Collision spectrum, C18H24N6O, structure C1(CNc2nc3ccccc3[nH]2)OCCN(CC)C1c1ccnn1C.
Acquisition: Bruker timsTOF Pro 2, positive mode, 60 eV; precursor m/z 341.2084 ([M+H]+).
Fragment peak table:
77.039(25) (C6H5+)
91.042(41) (C6H5N+)
92.050(118) (C6H6N+)
95.061(57) (C5H7N2+)
96.068(111) (C5H8N2+)
98.061(111) (C5H8NO+)
107.061(24) (C6H7N2+)
118.053(482) (C7H6N2+)
119.061(456) (C7H7N2+)
121.077(20) (C7H9N2+)
125.072(525) (C6H9N2O+)
126.091(277) (C7H12NO+)
129.045(176) (C8H5N2+)
134.072(30) (C7H8N3+)
146.072(1000) (C8H8N3+)
